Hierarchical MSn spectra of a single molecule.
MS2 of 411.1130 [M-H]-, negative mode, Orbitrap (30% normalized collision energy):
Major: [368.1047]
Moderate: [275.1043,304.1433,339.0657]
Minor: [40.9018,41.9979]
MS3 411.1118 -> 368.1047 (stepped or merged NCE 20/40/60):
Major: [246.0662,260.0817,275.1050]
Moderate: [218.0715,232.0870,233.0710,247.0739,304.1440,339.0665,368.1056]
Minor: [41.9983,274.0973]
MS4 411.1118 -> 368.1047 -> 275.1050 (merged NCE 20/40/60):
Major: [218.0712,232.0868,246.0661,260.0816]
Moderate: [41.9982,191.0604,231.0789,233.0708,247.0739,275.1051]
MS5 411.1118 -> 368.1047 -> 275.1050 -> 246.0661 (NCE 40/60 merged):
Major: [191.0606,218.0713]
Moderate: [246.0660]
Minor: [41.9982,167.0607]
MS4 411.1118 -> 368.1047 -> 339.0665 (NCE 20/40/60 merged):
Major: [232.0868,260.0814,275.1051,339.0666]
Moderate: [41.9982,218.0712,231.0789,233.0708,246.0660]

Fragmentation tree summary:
C20H19N4O4S- -(CHNO)-> C19H18N3O3S- -(C2H5)-> C17H13N3O3S-
Provide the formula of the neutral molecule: C20H20N4O4S
Chemical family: Benzimidazoles
Give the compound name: 3-[(1,3-DIETHYL-2-OXO-2,3-DIHYDRO-1H-1,3-BENZIMIDAZOL-5-YL)AMINO]-1,1-DIOXO-1H-1-BENZOTHIOPHENE-2-CARBOXAMIDE
Putative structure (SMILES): CCn1c(=O)n(CC)c2cc(NC3=C(C(N)=O)S(=O)(=O)c4ccccc43)ccc21
